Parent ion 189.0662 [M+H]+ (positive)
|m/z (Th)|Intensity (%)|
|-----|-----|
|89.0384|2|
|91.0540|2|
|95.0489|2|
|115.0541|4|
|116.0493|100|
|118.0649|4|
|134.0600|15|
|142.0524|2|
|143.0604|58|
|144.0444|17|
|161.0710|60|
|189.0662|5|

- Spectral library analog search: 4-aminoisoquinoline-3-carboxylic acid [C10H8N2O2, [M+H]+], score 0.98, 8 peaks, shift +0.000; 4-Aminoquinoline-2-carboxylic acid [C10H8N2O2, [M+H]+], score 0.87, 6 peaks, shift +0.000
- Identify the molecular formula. C10H8N2O2
- What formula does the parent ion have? C10H9N2O2+
- Name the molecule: 2-(1H-imidazol-2-yl)benzoic acid
- Assigned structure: c1cccc(C(=O)O)c1-c1ncc[nH]1
- MS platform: Orbitrap ID-X
- CE: 45% (normalized)
